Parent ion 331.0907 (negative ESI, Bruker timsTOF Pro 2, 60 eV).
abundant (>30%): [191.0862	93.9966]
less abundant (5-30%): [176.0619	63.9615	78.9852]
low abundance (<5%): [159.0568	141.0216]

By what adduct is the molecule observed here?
[M-H]-
Neutral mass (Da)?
332.0977
Best-matching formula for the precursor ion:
C12H19N4O3S2-
Label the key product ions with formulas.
191.0862 C7H15N2O2S-; 176.0619 C6H12N2O2S-; 93.9966 CH4NO2S-; 78.9852 CH3O2S-; 63.9615 O2S-
Which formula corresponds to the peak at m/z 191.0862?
C7H15N2O2S-
What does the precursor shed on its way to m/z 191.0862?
C5H4N2OS
What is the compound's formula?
C12H20N4O3S2
Count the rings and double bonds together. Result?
5
Which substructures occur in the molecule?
sulfonamide, urea, thiazole
Give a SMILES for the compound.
CS(=O)(=O)NC1CCCCC1NC(=O)NCc1nccs1
